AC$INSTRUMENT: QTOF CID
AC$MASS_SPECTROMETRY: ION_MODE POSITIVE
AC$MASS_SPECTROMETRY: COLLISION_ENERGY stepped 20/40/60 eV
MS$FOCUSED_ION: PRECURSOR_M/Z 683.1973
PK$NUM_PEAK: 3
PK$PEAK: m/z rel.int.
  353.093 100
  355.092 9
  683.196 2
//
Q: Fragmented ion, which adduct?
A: [2M+Na]+
Q: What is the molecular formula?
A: C17H18N2O3S
